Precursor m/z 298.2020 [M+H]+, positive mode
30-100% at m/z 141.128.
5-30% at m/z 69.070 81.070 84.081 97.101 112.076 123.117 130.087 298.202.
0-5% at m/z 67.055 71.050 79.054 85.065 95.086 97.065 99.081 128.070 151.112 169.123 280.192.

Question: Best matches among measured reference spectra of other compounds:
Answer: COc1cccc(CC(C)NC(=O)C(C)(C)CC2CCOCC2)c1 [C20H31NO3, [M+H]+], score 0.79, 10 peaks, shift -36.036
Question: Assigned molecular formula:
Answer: C16H27NO4
Question: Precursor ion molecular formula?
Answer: C16H28NO4+
Question: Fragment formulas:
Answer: 141.128 C9H17O+; 123.117 C9H15+; 81.070 C6H9+
Question: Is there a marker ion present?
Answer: 84.081 = tetrahydropyridinium (piperidine type)
Question: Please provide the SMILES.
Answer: C(C)(C)(CC1CCOCC1)C(=O)N1CCCC(C(=O)O)C1
Question: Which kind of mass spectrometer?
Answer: Bruker timsTOF Pro 2
Question: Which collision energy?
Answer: 20/40/60 eV combined
Question: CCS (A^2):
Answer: 166.8
